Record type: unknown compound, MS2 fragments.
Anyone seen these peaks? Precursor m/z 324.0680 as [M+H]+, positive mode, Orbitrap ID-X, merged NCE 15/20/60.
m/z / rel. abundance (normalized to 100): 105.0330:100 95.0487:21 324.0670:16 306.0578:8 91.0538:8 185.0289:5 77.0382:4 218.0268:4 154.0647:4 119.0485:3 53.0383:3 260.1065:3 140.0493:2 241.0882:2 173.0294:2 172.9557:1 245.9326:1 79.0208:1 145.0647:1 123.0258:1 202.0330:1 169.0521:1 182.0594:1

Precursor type [M+H]+; M(neutral) = 324.0680 - 1.0073 = 323.0607 Da.
Of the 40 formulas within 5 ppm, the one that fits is C18H13NO3S (-2.8 ppm, RDBE 13).
Annotated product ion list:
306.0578 C18H12NO2S+, loss of water (H2O)
218.0268 C11H8NO2S+, loss of C7H6O
105.0330 C7H5O+, loss of C11H9NO2S; benzoyl
91.0538 C7H7+, loss of C11H7NO3S
77.0382 C6H5+, loss of C12H9NO3S; phenyl
Best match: O=C(CN1c2cccc3cccc(c23)S1(=O)=O)c1ccccc1 [C18H13NO3S]
